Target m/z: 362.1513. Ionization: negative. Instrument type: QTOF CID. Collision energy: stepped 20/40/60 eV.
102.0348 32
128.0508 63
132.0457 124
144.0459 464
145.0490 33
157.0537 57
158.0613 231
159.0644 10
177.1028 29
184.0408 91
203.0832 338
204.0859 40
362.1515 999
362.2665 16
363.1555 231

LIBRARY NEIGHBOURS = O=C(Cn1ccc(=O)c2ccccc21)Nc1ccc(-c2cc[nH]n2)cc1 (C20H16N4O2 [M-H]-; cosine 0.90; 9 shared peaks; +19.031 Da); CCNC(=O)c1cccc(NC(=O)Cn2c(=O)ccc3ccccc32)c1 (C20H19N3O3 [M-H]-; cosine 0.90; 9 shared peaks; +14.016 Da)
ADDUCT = [M-H]-
CANDIDATE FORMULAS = C14H26F4NO3P (-0.2 ppm), C21H21N3O3 (+0.8 ppm), C16H21F4N3O2 (+4.4 ppm), C11H22ClF4N7 (+6.7 ppm), C17H25N5S2 (+9.5 ppm); 69 CHNOPSFCl formulas within 10 ppm
FORMULA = C21H21N3O3
FRAGMENTS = 203.0832 C11H11N2O2-, 158.0613 C10H8NO-, 144.0459 C9H6NO-
GROUPS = amide, benzene ring, pyridine
SMILES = CCNC(=O)c1ccc(C)c(NC(=O)Cn2ccc(=O)c3ccccc32)c1
